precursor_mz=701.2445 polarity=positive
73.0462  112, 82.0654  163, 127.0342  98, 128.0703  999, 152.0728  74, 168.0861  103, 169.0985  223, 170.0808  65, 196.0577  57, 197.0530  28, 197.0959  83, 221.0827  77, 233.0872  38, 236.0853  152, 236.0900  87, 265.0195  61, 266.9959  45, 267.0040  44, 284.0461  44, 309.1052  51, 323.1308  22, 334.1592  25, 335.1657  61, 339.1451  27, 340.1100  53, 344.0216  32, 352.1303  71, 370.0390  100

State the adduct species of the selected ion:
[2M+H]+
Which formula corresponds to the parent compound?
C16H16F2N4O3
Can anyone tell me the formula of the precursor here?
C32H33F4N8O6+
What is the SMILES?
O=C(Cc1cc(F)ccc1F)NC1CC(C(=O)O)CC1n1ccnn1
Which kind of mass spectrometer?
Bruker timsTOF Pro 2
Collision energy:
60 eV
Collision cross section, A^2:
240.0
